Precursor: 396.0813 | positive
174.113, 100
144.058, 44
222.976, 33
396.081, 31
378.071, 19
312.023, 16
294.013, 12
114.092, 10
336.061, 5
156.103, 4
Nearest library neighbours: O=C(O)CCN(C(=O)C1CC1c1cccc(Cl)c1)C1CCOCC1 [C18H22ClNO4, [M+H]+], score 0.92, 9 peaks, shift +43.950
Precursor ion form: [M+H]+
Empirical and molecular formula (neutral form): C18H22BrNO4
Fragment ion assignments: 378.071 C18H21BrNO3+; 312.023 C13H15BrNO3+; 222.976 C10H8BrO+; 174.113 C8H16NO3+; 144.058 C10H8O+
Predicted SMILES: O=C(O)CCN(C(=O)C1CC1c1cccc(Br)c1)C1CCOCC1
Instrument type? Bruker timsTOF Pro 2
Collision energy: 20 eV
Collision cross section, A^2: 186.1
